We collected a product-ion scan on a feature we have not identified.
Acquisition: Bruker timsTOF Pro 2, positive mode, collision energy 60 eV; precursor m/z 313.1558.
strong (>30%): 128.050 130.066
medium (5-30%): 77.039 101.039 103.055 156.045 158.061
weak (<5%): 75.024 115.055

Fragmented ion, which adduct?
[M+H]+
Exact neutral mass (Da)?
312.1474
Formula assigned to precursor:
C18H21N2O3+
Which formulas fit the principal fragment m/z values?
158.061 C10H8NO+; 156.045 C10H6NO+; 130.066 C9H8N+; 128.050 C9H6N+; 77.039 C6H5+
Can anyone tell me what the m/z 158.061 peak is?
C10H8NO+
Determine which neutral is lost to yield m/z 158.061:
C8H13NO2
Any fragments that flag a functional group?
77.039 = phenyl
Formula:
C18H20N2O3
Sum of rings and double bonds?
10
Functional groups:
amide, benzene ring, pyridine, morpholine
Give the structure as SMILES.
O=C(c1cnc2ccccc2c1)N1CCOC2(CCCOC2)C1
